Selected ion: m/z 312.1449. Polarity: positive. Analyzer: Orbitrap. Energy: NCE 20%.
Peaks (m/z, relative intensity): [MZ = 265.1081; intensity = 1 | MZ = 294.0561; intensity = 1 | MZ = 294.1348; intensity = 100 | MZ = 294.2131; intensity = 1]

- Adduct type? [M+H]+
- Computed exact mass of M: 311.1382
- Predicted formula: C16H17N5O2
- Identify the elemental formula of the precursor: C16H18N5O2+
- Assign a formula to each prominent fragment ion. 294.1348 C16H16N5O+
- Resolved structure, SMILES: Cn1cnc2c(NCC(O)c3ccc4c(c3)CCO4)ncnc21
